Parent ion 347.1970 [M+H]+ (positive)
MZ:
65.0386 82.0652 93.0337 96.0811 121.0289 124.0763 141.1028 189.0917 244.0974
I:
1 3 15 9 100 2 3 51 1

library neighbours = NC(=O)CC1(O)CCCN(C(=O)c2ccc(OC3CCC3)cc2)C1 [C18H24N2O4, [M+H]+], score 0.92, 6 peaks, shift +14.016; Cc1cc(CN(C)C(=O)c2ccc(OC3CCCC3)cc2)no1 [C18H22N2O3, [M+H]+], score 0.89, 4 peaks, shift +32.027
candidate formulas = C12H26N8O2S (-0.6 ppm), C19H26N2O4 (+1.3 ppm), C15H30F3O3P (+3.6 ppm), C15H22N8O2 (+9.1 ppm); 39 CHNOPSFCl formulas within 10 ppm
formula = C19H26N2O4
fragments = 189.0917 C12H13O2+; 121.0289 C7H5O2+; 93.0337 C6H5O+
smiles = c1cc(OC2CCCC2)cc(C(=O)N2CCCC(O)(CC(N)=O)C2)c1
instrument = Bruker timsTOF Pro 2
collision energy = 40 eV
ccs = 189.5
